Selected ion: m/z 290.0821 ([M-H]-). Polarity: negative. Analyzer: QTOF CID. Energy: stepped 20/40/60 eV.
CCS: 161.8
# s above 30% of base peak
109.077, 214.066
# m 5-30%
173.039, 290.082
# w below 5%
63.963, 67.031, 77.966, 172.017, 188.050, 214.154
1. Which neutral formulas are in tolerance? C10H17N3O5S (+1.7 ppm), C9H19ClFNO6 (+3.0 ppm), C10H20ClF2NO2S (+7.7 ppm), C10H18ClN5OS (-9.2 ppm); 42 CHNOPSFCl formulas within 10 ppm
2. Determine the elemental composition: C10H17N3O5S
3. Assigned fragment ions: 214.066 C8H12N3O2S-, 173.039 C6H9N2O2S-, 109.077 C6H9N2-, 77.966 NO2S-
4. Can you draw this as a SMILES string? O=S(=O)(NC(COC)C(=O)O)c1cnn(C(C)C)c1
5. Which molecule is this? 3-methoxy-2-[1-(propan-2-yl)-1H-pyrazole-4-sulfonamido]propanoic acid
